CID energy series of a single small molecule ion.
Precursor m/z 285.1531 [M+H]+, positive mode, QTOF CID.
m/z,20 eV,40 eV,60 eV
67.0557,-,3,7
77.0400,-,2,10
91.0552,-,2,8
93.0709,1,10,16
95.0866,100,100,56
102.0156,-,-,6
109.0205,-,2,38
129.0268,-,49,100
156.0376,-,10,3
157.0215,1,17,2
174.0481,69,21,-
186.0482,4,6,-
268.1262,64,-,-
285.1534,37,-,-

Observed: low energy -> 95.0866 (C7H11+) base peak; high energy -> 129.0268 (C5H3F2N2+) base peak.
FORMULA: C13H18F2N4O
SMILES: NC1(CNC(=O)c2cc(C(F)F)ncn2)CCCCC1
NAME: N-[(1-aminocyclohexyl)methyl]-6-(difluoromethyl)pyrimidine-4-carboxamide
